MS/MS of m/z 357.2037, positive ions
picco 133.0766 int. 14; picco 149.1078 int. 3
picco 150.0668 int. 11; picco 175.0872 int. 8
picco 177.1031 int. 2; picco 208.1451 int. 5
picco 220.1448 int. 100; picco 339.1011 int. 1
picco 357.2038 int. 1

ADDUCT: [M+H]+
CANDIDATE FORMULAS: C18H24N6O2 (+1.0 ppm), C10H28N8O4S (+2.8 ppm), C18H26F6 (+7.2 ppm), C18H29FN2O2S (+8.6 ppm); 49 CHNOPSFCl formulas within 10 ppm
FORMULA: C18H24N6O2
FRAGMENTS: 220.1448 C12H18N3O+; 150.0668 C7H8N3O+; 133.0766 C8H9N2+
SMILES: CCN1C(=O)CCC(CNC(=O)c2ccc(C)nn2)C1c1cnn(C)c1
INSTRUMENT: Bruker timsTOF Pro 2
COLLISION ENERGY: 20 eV
CCS: 186.1
